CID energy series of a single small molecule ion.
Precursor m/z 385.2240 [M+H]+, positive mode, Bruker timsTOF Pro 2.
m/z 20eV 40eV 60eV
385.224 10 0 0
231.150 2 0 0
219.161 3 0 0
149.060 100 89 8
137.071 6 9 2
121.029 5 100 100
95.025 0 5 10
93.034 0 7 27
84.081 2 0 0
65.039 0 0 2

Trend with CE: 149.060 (C9H9O2+) dominant early, 121.029 (C7H5O2+) dominant late.
1. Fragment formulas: 149.060 C9H9O2+, 121.029 C7H5O2+, 93.034 C6H5O+
2. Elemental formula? C21H28N4O3
3. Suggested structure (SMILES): CCCn1cc(C(=O)NC2CCN(C(=O)c3ccc(OCC)cc3)CC2)cn1
